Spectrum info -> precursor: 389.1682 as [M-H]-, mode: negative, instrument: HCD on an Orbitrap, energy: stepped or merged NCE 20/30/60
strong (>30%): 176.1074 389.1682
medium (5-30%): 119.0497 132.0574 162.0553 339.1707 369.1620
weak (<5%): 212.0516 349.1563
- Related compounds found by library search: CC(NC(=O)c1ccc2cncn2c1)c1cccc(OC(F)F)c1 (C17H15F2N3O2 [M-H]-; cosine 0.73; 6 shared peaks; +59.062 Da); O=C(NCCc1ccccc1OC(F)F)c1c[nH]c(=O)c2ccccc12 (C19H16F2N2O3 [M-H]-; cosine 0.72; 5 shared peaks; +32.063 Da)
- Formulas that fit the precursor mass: C21H24F2N2O3 (-0.1 ppm), C23H28ClFO2 (-1.8 ppm), C15H25F2N6O2P (+2.6 ppm), C24H26N2OS (-2.8 ppm), C16H28ClFN6S (-3.6 ppm); 52 CHNOPSFCl formulas within 5 ppm
- Suggest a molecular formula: C21H24F2N2O3
- Single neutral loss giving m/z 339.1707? CF2
- What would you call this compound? N-{1-[3-(difluoromethoxy)phenyl]ethyl}-4-(4-hydroxyphenyl)piperidine-1-carboxamide
- Annotation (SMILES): CC(NC(=O)N1CCC(c2ccc(O)cc2)CC1)c1cccc(OC(F)F)c1
